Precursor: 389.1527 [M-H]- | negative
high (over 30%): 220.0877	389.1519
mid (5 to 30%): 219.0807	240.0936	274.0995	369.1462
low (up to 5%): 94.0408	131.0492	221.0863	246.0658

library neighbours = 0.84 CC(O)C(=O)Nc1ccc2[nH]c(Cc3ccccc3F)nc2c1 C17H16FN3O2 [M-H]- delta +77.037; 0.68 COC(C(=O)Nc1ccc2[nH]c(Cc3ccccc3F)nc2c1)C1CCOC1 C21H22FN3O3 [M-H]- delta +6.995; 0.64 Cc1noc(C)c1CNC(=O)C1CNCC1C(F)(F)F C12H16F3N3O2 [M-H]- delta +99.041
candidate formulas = C21H27FN2S2 (0.0 ppm), C21H19FN6O (-1.2 ppm), C12H25ClF2N6O4 (+1.5 ppm), C13H23F5N6S (-6.5 ppm); 121 CHNOPSFCl formulas within 10 ppm
formula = C21H19FN6O
neutral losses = FH (hydrogen fluoride) to 369.1462
rdbe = 15
smiles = O=C(CCNc1ncccn1)Nc1ccc2[nH]c(Cc3ccccc3F)nc2c1
instrument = Bruker timsTOF Pro 2
collision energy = 20/40/60 eV combined
ccs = 199.6
